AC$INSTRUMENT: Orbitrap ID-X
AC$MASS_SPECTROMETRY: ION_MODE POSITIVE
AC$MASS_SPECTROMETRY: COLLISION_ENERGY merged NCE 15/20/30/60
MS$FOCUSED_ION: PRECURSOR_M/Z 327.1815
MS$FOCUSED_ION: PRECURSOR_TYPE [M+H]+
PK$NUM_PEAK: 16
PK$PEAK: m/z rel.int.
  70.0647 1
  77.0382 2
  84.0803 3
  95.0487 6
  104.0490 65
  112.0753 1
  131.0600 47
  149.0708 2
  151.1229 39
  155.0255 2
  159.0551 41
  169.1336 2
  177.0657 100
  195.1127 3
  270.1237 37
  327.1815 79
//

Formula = C18H22N4O2
Smiles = Cc1cc(C(=O)N2CCCC(C(=O)NC3CC3)C2)c2[nH]ncc2c1
